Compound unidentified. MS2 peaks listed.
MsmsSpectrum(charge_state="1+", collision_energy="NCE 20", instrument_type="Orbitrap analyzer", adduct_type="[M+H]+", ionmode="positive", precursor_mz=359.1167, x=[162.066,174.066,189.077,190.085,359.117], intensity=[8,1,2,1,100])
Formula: C17H18N4O3S
Smiles: CCc1ccccc1S(=O)(=O)N1CCc2nc3cc[nH]n3c(=O)c2C1
